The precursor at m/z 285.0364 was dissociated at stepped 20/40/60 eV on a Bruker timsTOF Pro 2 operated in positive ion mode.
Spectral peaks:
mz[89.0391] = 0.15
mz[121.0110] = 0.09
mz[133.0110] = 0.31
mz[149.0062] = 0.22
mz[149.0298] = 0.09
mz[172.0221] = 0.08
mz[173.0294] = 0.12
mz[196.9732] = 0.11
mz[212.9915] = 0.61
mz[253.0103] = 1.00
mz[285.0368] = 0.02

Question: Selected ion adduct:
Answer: [M+H]+
Question: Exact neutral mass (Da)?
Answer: 284.0289
Question: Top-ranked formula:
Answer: C11H12N2O3S2
Question: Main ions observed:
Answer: 253.0103 C10H9N2O2S2+, 172.0221 C10H6NS+
Question: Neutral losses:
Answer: CH4O (methanol) to 253.0103
Question: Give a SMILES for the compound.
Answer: COCc1nc(-c2ccc(S(N)(=O)=O)cc2)cs1
